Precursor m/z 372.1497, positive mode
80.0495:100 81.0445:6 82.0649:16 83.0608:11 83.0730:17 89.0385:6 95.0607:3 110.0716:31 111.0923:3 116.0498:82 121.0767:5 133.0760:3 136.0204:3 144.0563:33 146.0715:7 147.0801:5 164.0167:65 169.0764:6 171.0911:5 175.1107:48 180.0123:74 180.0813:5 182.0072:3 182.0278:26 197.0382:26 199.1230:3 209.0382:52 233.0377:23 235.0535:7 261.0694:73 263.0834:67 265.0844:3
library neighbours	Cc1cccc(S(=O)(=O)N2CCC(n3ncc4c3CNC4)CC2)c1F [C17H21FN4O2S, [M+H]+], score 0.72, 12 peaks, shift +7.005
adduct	[M+H]+
neutral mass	371.1416
formula	C18H21N5O2S
groups	secondary amine; nitrile; sulfonamide; benzene ring; piperidine; pyrazole
smiles	Cc1cccc(S(=O)(=O)N2CCC(n3ncc4c3CNC4)CC2)c1C#N
instrument	Bruker timsTOF Pro 2
collision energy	40 eV
ccs	180.9
